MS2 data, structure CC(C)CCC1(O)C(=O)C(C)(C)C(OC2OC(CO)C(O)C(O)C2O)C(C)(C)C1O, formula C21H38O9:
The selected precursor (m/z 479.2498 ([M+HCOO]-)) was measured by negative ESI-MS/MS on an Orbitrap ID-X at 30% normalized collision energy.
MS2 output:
tall: 44.9978 [CHO2-]	89.0241 [C3H5O3-]	59.0135 [C2H3O2-]	101.0241 [C4H5O3-]	71.0135 [C3H3O2-]	119.0347 [C4H7O4-]	113.0242 [C5H5O3-]	161.0453 [C6H9O5-]
medium: 179.0557 [C6H11O6-]	171.1388 [C10H19O2-]	271.1901 [C15H27O4-]	143.0348 [C6H7O4-]
